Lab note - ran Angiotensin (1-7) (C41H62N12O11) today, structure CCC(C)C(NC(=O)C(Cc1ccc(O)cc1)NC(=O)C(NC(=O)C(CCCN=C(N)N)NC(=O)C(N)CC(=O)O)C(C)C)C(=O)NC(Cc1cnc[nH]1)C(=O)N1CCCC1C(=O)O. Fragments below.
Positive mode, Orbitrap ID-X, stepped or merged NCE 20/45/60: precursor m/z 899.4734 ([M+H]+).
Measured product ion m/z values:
70.0650 (40)
72.0808 (13)
88.0391 (20)
95.0612 (13)
110.0712 (100)
112.0867 (13)
113.0709 (15)
136.0756 (24)
156.0769 (40)
235.1189 (14)
255.1095 (80)
272.1361 (17)
